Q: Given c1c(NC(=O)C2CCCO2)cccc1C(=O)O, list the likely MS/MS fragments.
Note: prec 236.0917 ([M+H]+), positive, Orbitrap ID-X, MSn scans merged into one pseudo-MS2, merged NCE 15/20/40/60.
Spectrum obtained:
71.049 1.00 (C4H7O+) / 236.092 0.10 (C12H14NO4+) / 41.038 0.08 (C3H5+) / 43.054 0.07 (C3H7+) / 138.055 0.07 (C7H8NO2+) / 65.038 0.03 (C5H5+)
